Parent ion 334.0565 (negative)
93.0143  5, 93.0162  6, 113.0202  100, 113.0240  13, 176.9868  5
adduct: [M+HCOO]-
neutral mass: 289.0584
candidate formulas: C12H13F2NO3S (-0.4 ppm), C10H8ClN9 (-2.8 ppm), C8H12F4N3O2P (-7.0 ppm), C9H12ClF4N3O (-7.6 ppm); 44 CHNOPSFCl formulas within 10 ppm
formula: C12H13F2NO3S
groups: amide, sulfone, benzene ring, aryl fluoride
smiles: O=C(NCCS(=O)(=O)c1ccc(F)c(F)c1)C1CC1
instrument: Bruker timsTOF Pro 2
collision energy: 60 eV
ccs: 165.0
